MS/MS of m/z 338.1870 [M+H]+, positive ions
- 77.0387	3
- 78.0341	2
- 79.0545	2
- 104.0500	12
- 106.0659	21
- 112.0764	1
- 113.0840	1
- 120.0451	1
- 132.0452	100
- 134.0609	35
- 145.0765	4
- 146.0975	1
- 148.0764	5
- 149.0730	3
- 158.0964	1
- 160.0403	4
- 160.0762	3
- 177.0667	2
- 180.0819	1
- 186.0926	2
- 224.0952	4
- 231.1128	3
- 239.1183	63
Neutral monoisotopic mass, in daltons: 337.1790
Best-fit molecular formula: C20H23N3O2
For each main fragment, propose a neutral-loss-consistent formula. 239.1183 C15H15N2O+, 134.0609 C8H8NO+, 132.0452 C8H6NO+, 106.0659 C7H8N+, 104.0500 C7H6N+
Precursor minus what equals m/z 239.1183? C5H9NO
Any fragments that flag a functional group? 77.0387 = phenyl
Putative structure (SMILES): C(=O)(CNc1cccc(C(=O)N(C)c2ccccc2)c1)NCC1CC1
Instrument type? Bruker timsTOF Pro 2
Energy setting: 40 eV
Collision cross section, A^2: 184.8
